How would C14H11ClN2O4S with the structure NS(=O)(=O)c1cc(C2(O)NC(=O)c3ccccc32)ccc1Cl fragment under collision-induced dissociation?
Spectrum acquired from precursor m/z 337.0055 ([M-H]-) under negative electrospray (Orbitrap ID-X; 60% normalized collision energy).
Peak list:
abundant (>30%): 146.0243 [C8H4NO2-]; 79.9808 [H2NO2S-]
less abundant (5-30%): 61.9702 [NOS-]; 77.9651 [NO2S-]; 41.9981 [CNO-]; 153.9964 [C6H4NO2S-]; 90.0344 [C6H4N-]; 63.9620 [O2S-]
low abundance (<5%): 219.0557; 91.0185; 126.0111 [C6H5ClN-]
